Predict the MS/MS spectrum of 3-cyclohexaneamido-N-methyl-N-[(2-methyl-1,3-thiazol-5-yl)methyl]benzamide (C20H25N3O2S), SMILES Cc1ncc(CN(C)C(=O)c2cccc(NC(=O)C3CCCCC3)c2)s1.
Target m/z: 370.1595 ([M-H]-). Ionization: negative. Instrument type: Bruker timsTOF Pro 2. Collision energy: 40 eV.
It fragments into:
92.0502 5 C6H6N-
126.0919 6 C7H12NO-
149.0718 87 C8H9N2O-
201.1151 5 C13H15NO-
202.1236 93 C13H16NO-
259.1461 100 C15H19N2O2-
271.1462 4 C16H19N2O2-
Ion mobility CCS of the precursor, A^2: 209.2
